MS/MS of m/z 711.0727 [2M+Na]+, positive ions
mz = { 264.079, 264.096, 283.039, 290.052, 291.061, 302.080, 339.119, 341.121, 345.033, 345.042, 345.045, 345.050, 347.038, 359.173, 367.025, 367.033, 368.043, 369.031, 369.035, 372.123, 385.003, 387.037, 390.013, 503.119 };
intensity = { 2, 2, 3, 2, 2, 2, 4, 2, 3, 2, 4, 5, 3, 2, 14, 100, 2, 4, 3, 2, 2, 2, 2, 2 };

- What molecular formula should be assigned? C12H13FN4O3S2
- Instrument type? Bruker timsTOF Pro 2
- Collision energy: 40 eV
- Collision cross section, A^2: 246.1
